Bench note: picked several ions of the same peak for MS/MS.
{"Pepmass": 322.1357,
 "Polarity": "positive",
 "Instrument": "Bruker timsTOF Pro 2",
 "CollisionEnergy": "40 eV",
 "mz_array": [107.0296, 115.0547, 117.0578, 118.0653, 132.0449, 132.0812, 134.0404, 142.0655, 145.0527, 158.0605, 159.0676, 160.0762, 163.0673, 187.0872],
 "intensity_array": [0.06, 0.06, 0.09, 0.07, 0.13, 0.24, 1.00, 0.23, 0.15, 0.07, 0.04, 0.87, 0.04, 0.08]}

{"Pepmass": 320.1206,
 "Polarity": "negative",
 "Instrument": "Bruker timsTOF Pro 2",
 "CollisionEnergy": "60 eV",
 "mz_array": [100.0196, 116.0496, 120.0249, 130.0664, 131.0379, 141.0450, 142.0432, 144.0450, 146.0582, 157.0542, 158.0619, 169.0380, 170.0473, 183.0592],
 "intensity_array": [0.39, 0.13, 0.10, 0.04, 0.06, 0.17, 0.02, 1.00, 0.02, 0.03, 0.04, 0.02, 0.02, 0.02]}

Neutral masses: 321.1284 from 322.1357 as [M+H]+; 321.1279 from 320.1206 as [M-H]-.
What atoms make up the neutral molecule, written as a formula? C19H16FN3O. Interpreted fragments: from the [M+H]+ precursor, 160.0762 C10H10NO+; 145.0527 C9H7NO+; 142.0655 C10H8N+; 134.0404 C8H5FN+; 132.0812 C9H10N+. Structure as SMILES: N#Cc1ccc(CN2CCC3(C2)C(=O)Nc2ccccc23)c(F)c1.
